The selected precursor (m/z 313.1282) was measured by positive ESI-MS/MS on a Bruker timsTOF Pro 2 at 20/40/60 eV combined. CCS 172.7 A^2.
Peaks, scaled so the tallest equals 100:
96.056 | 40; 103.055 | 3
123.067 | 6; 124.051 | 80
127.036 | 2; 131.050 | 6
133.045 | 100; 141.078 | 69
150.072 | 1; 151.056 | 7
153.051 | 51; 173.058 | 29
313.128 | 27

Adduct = [M+H]+
Neutral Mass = 312.1198
Precursor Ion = C14H16F3N4O+
Fragments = 173.058 C9H8F3+; 153.051 C9H7F2+; 141.078 C5H9N4O+; 133.045 C9H6F+; 131.050 C9H7O+; 124.051 C5H6N3O+; 123.067 C5H7N4+
Formula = C14H15F3N4O
Rdbe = 8
Groups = amide, benzene ring, trifluoromethyl
Smiles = Cc1n[nH]c(CC(=O)NC(C)c2ccccc2C(F)(F)F)n1
